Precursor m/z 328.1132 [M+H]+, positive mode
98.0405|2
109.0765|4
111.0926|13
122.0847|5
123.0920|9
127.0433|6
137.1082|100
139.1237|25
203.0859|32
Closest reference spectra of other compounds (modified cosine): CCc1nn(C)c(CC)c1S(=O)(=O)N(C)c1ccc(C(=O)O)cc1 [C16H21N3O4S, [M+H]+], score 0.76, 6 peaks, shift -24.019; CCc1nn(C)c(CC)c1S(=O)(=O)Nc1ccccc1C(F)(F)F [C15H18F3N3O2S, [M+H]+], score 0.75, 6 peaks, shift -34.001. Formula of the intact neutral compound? C14H18FN3O3S. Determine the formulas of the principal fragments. 139.1237 C8H15N2+, 123.0920 C7H11N2+, 111.0926 C6H11N2+, 109.0765 C6H9N2+. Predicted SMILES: CCc1nn(C)c(CC)c1S(=O)(=O)Nc1cc(F)ccc1O. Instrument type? Bruker timsTOF Pro 2. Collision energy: 40 eV. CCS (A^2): 170.4.
